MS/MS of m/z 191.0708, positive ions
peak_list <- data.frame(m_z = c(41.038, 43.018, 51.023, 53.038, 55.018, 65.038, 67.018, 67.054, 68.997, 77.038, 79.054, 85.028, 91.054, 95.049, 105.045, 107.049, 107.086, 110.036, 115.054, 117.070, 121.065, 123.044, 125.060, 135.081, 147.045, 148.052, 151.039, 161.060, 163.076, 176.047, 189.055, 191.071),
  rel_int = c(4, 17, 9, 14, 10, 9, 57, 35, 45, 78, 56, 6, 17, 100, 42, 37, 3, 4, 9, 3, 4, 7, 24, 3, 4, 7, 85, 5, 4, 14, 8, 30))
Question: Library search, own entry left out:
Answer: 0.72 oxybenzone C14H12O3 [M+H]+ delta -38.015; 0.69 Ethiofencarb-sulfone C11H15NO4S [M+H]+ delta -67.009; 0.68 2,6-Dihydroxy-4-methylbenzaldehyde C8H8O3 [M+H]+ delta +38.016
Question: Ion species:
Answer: [M+H]+
Question: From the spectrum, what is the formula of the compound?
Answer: C11H10O3
Question: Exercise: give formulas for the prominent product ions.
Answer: 176.047 C10H8O3+, 161.060 C10H9O2+, 148.052 C9H8O2+, 115.054 C9H7+, 77.038 C6H5+
Question: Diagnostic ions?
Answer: 77.038 = phenyl
Question: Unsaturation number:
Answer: 7
Question: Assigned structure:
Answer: Cc1cc(O)cc2c(=O)oc(C)cc12
Question: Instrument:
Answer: Orbitrap ID-X
Question: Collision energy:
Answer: NCE 60
